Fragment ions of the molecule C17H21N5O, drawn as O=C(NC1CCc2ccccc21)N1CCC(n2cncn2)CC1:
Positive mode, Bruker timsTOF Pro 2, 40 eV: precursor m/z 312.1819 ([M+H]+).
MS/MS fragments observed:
<pre>
67.0543 5 C5H7+
70.0398 6 C2H4N3+
84.0806 30 C5H10N+
91.0536 7 C7H7+
110.0602 11 C6H8NO+
115.0542 18 C9H7+
117.0704 100 C9H9+
127.0867 16 C6H11N2O+
179.0935 30 C8H11N4O+
</pre>
CCS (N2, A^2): 164.4
